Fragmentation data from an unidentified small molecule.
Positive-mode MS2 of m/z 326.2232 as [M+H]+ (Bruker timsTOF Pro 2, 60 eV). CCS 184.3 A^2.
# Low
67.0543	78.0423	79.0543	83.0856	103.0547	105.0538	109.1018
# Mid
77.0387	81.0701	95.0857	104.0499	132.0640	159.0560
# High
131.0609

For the [M+H]+ case the neutral comes to 326.2232 - 1.0073 = 325.2159 Da.
Tolerance 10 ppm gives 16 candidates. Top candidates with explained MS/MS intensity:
C20H27N3O +1.6 ppm, 93%
C17H28FN3O2 -1.9 ppm, 36%
C18H32NO2P -3.5 ppm, 35%
C13H24FN9 +6.3 ppm, 89%
C17H31N3OS -8.8 ppm, 35%
C13H24FN9 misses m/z 159.0560; C20H27N3O gets it as C9H7N2O+.
Going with C20H27N3O here - most fragments fit it, +1.6 ppm off, RDBE 9.
Fragment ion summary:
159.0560 C9H7N2O+, loss of C11H21N
131.0609 C8H7N2+, loss of C12H21NO
104.0499 C7H6N+, loss of C13H22N2O
95.0857 C7H11+, loss of C13H17N3O
77.0387 C6H5+, loss of C14H23N3O; phenyl
The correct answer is 1-[2-(cyclohexylmethyl)pyrrolidin-1-yl]-2-(1H-indazol-3-yl)ethan-1-one, C20H27N3O, SMILES O=C(Cc1n[nH]c2ccccc12)N1CCCC1CC1CCCCC1.
